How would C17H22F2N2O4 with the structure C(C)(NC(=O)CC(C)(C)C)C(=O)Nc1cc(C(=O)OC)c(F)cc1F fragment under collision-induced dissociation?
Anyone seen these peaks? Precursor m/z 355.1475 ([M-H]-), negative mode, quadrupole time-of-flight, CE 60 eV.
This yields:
[87.011]=16
[107.017]=30
[113.999]=10
[127.024]=4
[134.005]=3
[135.013]=100
[194.025]=7
Ion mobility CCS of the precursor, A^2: 191.5
